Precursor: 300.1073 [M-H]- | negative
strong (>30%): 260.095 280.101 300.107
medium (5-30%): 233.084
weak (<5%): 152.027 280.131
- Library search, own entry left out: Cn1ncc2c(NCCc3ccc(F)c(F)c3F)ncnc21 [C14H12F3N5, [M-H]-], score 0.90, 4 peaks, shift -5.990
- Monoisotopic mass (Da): 301.1150
- Deduce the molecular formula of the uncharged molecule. C12H14F3N5O
- What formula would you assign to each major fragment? 280.101 C12H12F2N5O-, 260.095 C12H11FN5O-
- Propose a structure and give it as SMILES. Cc1[nH]nc(C(F)(F)F)c1C(=O)Nc1cnn(C(C)C)c1
- Which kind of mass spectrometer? Orbitrap ID-X
- CE: 20% (normalized)
